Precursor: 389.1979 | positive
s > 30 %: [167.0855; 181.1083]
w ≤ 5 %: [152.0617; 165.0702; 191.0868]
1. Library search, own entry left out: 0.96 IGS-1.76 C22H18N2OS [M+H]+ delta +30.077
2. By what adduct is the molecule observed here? [M+H]+
3. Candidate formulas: C16H24N10S (0.0 ppm), C20H33FO2S2 (+0.1 ppm), C10H23F3N10O3 (-0.1 ppm), C23H24N4O2 (+1.8 ppm), C21H29N2O3P (-2.5 ppm); 43 CHNOPSFCl formulas within 5 ppm
4. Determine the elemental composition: C23H24N4O2
5. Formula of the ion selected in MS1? C23H25N4O2+
6. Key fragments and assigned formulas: 181.1083 C8H13N4O+; 167.0855 C13H11+; 165.0702 C13H9+
7. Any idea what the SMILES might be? O=C(CC(c1ccccc1)c1ccccc1)Nc1cc(N2CCOCC2)ncn1
8. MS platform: Orbitrap ID-X
9. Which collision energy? 60% (normalized)
